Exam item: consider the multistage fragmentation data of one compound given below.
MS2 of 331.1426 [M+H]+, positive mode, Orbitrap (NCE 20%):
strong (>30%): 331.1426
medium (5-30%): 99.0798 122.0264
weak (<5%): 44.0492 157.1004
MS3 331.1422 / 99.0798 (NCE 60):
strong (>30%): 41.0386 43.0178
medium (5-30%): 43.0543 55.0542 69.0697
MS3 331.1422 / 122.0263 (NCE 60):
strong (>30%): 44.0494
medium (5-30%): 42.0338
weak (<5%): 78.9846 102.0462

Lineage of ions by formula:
C13H23N4O4S+, minus C7H12N4O3S gives C6H11O+
C13H23N4O4S+, minus C10H15N3O2 gives C3H8NO2S+
- From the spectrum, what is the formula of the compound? C13H22N4O4S
- In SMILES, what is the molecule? n1cc(NC(=O)CN(C)S(C)(=O)=O)cn1CC1CCOCC1
